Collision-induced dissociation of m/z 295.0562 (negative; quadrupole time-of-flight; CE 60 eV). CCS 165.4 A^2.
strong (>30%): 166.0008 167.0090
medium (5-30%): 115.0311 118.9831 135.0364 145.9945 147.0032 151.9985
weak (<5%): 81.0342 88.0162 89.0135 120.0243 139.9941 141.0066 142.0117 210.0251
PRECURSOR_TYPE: [M-H]-. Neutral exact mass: 296.0631. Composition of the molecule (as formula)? C13H13FN2O3S. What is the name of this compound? 3-[(7-fluoro-1,3-benzothiazol-2-yl)amino]-4-hydroxycyclopentane-1-carboxylic acid. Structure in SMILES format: O=C(O)C1CC(O)C(Nc2nc3cccc(F)c3s2)C1.
